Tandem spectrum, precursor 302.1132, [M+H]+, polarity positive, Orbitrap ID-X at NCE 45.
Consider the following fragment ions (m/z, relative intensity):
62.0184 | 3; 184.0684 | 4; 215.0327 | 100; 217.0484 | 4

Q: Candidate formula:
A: C16H16FN3S
Q: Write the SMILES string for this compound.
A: c1cc(Sc2ccccc2CNC2=NCCN2)ccc1F
